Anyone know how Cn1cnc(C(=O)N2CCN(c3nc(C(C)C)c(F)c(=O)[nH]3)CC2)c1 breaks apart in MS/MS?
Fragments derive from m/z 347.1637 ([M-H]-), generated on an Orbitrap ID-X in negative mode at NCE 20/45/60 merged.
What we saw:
{"peaks": [
  {"mz": 41.998, "height": 0.34, "ann": "CNO-"},
  {"mz": 67.030, "height": 0.09, "ann": "C3H3N2-"},
  {"mz": 124.051, "height": 0.31},
  {"mz": 134.048, "height": 0.02},
  {"mz": 161.035, "height": 0.05},
  {"mz": 177.054, "height": 0.04},
  {"mz": 178.061, "height": 0.05},
  {"mz": 194.073, "height": 0.03},
  {"mz": 196.088, "height": 0.27},
  {"mz": 222.104, "height": 0.18},
  {"mz": 347.163, "height": 1.00, "ann": "C16H20FN6O2-"}
]}
